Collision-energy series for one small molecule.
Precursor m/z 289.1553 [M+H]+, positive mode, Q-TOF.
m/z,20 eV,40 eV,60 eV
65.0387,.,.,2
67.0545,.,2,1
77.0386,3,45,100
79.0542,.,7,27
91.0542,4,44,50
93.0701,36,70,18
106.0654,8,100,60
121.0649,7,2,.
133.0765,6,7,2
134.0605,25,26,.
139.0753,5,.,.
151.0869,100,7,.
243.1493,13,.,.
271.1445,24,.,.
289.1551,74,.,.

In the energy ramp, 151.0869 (C8H11N2O+) starts as the base peak and 77.0386 (C6H5+) ends as it.
- What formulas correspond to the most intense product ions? 271.1445 C16H19N2O2+; 243.1493 C15H19N2O+; 151.0869 C8H11N2O+; 134.0605 C8H8NO+; 106.0654 C7H8N+; 93.0701 C7H9+; 91.0542 C7H7+; 79.0542 C6H7+
- Formula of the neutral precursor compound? C16H20N2O3
- Which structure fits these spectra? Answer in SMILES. Cc1cnc(C(=O)NC2CC3CC(C(=O)O)CC32)cc1C
